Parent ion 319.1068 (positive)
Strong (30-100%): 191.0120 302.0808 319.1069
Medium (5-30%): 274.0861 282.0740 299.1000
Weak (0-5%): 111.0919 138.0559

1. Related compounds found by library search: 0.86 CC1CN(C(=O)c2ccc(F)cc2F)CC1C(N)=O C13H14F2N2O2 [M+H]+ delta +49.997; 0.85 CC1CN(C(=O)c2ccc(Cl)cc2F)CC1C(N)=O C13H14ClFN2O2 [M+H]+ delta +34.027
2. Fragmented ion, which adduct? [M+H]+
3. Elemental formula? C14H14F4N2O2
4. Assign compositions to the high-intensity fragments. 302.0808 C14H12F4NO2+; 299.1000 C14H14F3N2O2+; 191.0120 C8H3F4O+
5. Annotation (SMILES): CC1CN(C(=O)c2ccc(F)cc2C(F)(F)F)CC1C(N)=O
6. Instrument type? Bruker timsTOF Pro 2
7. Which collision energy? 20 eV
8. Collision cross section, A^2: 160.6
